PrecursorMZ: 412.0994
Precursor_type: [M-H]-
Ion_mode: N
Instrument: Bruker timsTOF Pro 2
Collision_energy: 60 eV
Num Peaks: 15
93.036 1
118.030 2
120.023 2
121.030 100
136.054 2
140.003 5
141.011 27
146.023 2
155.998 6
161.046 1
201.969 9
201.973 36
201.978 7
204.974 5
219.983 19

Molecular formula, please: C19H24ClNO5S
What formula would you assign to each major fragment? 219.983 C7H7ClNO3S-, 204.974 C7H6ClO3S-, 201.973 C7H5ClNO2S-, 141.011 C7H6ClO-, 121.030 C7H5O2-
Identify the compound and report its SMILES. CCOc1cc(C)c(Cl)cc1S(=O)(=O)NCCc1ccc(OC)c(OC)c1
